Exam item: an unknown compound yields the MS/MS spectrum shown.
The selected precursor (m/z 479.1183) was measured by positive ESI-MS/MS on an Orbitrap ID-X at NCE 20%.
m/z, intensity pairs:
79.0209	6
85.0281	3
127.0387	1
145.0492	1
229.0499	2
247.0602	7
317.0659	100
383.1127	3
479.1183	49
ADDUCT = [M+H]+
PRECURSOR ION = C22H23O12+
FRAGMENTS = 317.0659 C16H13O7+, 85.0281 C4H5O2+
FORMULA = C22H22O12
SMILES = Oc1cc(O)c2c(=O)c(OC)c(-c3ccc(O)c(OC4OC(CO)C(O)C(O)C4O)c3)oc2c1
